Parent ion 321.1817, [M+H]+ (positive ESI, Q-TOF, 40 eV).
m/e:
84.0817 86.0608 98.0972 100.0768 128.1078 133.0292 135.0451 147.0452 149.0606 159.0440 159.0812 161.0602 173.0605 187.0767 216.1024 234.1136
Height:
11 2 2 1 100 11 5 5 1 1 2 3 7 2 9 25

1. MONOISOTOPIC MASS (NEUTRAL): 320.1736
2. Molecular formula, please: C17H24N2O4
3. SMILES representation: CC(CN1CCOCC1)N1CCOc2c(cccc2C(=O)O)C1
